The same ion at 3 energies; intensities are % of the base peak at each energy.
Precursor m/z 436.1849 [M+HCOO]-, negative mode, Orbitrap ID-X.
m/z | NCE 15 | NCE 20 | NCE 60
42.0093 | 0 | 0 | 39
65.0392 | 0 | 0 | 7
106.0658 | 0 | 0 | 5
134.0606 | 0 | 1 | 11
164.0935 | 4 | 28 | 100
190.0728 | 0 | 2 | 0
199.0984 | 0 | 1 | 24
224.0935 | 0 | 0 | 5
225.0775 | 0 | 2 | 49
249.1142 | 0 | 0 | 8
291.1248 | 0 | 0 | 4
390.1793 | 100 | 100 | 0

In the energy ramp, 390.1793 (C19H20N9O-) starts as the base peak and 164.0935 (C7H10N5-) ends as it.
fragments: 390.1793 C19H20N9O-; 225.0775 C12H9N4O-; 199.0984 C11H11N4-; 164.0935 C7H10N5-
formula: C19H21N9O
smiles: CC1=C(C(=O)Nc2cccc(-c3n[nH]c(C4CC4)n3)c2)C(C)n2nnnc2N1C
